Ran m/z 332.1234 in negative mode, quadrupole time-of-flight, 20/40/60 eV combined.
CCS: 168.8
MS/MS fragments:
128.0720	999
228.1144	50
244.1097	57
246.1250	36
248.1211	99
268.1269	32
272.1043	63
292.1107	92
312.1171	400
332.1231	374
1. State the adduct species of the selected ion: [M-H]-
2. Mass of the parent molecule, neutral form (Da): 333.1300
3. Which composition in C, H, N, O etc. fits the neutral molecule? C14H18F3N3O3
4. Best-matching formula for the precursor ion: C14H17F3N3O3-
5. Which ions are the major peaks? 312.1171 C14H16F2N3O3-, 292.1107 C14H15FN3O3-, 128.0720 C6H10NO2-
6. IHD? 6
7. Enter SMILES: Cn1ccnc1C(CC(=O)N1CCCCC1C(=O)O)C(F)(F)F
8. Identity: 1-[4,4,4-trifluoro-3-(1-methyl-1H-imidazol-2-yl)butanoyl]piperidine-2-carboxylic acid
